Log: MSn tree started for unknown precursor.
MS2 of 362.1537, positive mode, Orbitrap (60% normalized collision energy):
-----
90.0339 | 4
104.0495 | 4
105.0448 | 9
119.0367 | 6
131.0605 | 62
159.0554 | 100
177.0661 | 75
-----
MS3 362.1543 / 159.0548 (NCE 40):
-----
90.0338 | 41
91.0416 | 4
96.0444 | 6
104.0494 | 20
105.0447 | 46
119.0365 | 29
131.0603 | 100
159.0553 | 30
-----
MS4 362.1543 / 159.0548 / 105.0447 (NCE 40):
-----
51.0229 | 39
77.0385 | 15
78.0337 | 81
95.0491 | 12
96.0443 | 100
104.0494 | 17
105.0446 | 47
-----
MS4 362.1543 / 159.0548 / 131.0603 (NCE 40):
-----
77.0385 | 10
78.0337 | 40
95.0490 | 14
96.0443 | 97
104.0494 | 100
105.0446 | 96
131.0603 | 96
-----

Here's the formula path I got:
C18H24N3O3S+, minus C9H17NO2S gives C9H7N2O+, minus C3H2O gives C6H5N2+
C18H24N3O3S+, minus C9H17NO2S gives C9H7N2O+, minus CO gives C8H7N2+
ADDUCT: [M+H]+
FORMULA: C18H23N3O3S
SMILES: O=C(c1nc(C)n2ccccc12)N1CCS(=O)(=O)C2(CCCCC2)C1
